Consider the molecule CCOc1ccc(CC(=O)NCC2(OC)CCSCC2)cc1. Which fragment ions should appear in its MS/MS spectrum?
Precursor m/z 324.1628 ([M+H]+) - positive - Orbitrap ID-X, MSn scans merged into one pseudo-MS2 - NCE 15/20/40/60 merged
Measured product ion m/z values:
44.9793[3]; 46.9950[3]
51.0229[2]; 67.0541[5]
77.0385[4]; 79.0540[44]
85.0105[11]; 95.0490[3]
102.0370[3]; 107.0489[61]
113.0417[71]; 130.0683[62]
135.0803[38]; 292.1367[100]
324.1622[4]
